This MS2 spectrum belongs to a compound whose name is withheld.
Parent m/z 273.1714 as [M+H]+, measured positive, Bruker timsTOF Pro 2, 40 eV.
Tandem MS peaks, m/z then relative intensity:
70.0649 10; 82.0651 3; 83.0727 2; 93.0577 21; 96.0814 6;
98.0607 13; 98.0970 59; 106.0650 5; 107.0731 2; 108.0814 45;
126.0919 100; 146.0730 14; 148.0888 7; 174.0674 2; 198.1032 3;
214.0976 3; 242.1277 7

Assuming [M+H]+, what neutral mass results? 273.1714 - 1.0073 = 272.1641 Da.
10 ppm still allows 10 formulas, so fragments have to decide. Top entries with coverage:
C15H20N4O +1.5 ppm, 100%
C12H21FN4O2 -2.7 ppm, 98%
C13H25N2O2P -4.6 ppm, 98%
C14H25ClN2O -5.2 ppm, 96%
Most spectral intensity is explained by C15H20N4O; it sits at +1.5 ppm with RDBE 8.
Fragments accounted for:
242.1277 C14H16N3O+, loss of methylamine (CH5N)
148.0888 C8H10N3+, loss of C7H11NO
146.0730 C8H8N3+, loss of C7H13NO
126.0919 C7H12NO+, loss of C8H9N3
108.0814 C7H10N+, loss of C8H11N3O
98.0970 C6H12N+, loss of C9H9N3O
98.0607 C5H8NO+, loss of C10H13N3
93.0577 C6H7N+, loss of C9H14N3O
70.0649 C4H8N+, loss of C11H13N3O
Parts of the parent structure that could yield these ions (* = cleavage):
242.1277 *CCC(CC*)C(=O)Nc1ccc2c(C)n[nH]c2c1
148.0888 *Nc1ccc2c(C)n[nH]c2c1
146.0730 *Nc1ccc2c(C)n[nH]c2c1
126.0919 *C(=O)C1CCN(C)CC1
The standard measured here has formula C15H20N4O and structure Cc1n[nH]c2cc(NC(=O)C3CCN(C)CC3)ccc12.
